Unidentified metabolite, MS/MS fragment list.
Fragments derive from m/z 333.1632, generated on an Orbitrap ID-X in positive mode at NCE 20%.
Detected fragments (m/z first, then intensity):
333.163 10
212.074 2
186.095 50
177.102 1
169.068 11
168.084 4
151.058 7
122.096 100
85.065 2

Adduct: [M+H]+
Neutral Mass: 332.1558
Precursor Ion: C18H25N2O2S+
Fragments: 186.095 C9H16NOS+, 169.068 C9H13OS+, 122.096 C8H12N+
Formula: C18H24N2O2S
Rdbe: 8
Groups: alcohol, urea, benzene ring, thiophene
Smiles: Cc1ccc(NC(=O)NCCC(CCO)c2cccs2)cc1C
